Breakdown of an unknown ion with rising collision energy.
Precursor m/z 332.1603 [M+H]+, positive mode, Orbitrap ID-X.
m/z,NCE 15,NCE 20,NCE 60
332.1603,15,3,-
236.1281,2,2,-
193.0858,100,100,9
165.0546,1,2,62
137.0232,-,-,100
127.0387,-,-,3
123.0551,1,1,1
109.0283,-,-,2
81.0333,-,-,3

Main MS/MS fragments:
193.0858 C11H13O3+, 165.0546 C9H9O3+
Which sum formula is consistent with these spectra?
C17H21N3O4
Putative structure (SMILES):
CCOc1ccc(C(=O)NCCn2ncccc2=O)cc1OCC
